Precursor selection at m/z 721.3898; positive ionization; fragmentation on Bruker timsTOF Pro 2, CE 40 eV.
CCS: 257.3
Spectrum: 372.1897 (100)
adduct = [2M+Na]+
formula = C18H27N3O4
